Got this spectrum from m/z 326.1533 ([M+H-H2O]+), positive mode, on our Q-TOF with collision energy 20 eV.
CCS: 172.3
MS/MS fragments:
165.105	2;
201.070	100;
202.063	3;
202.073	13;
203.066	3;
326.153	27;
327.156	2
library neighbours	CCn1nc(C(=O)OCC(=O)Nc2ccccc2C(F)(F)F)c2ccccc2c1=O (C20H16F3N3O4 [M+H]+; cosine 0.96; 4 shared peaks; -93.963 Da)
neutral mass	343.1566
candidate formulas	C15H25N3O4S (0.0 ppm), C12H23F2N3O6 (+3.2 ppm), C14H28Cl2FN3O (-8.0 ppm); 51 CHNOPSFCl formulas within 10 ppm
formula	C15H25N3O4S
fragments	201.070 C8H13N2O2S+
smiles	CCCCn1cc(S(=O)(=O)N2CCCC(CC(=O)O)C2)c(C)n1
name	2-{1-[(1-butyl-3-methyl-1H-pyrazol-4-yl)sulfonyl]piperidin-3-yl}acetic acid
